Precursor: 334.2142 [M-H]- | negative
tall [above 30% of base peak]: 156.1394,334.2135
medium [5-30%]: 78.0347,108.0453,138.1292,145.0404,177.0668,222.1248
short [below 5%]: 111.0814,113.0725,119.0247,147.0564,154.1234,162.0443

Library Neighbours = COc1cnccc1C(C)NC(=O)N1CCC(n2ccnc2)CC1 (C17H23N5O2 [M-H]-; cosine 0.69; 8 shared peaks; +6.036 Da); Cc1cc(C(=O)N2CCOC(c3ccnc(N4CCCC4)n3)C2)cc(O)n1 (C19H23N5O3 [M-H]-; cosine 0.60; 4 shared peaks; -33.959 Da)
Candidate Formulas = C18H29N3O3 (+1.7 ppm), C11H26FN9O2 (+6.3 ppm), C18H29F4N (-6.4 ppm), C18H32ClF2N (+7.0 ppm); 16 CHNOPSFCl formulas within 10 ppm
Formula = C18H29N3O3
Fragments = 222.1248 C11H16N3O2-, 177.0668 C9H9N2O2-, 156.1394 C9H18NO-, 145.0404 C8H5N2O-, 138.1292 C9H16N-, 111.0814 C7H11O-, 108.0453 C6H6NO-, 78.0347 C5H4N-
Groups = alcohol, methoxy, urea, pyridine
Smiles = COc1cnccc1C(C)NC(=O)N(C)CC1(O)CCCCCC1
Instrument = Bruker timsTOF Pro 2
Collision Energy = 20/40/60 eV combined
Ccs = 185.8
